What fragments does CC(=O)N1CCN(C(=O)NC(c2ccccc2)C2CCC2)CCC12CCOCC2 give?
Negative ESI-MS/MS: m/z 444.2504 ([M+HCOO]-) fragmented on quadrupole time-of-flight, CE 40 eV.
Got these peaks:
strong (>30%): 110.0611 [C6H8NO-] 211.1458 [C11H19N2O2-]
medium (5-30%): 140.0707 [C7H10NO2-]
weak (<5%): 70.0671 [C4H8N-]
CCS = 205.8
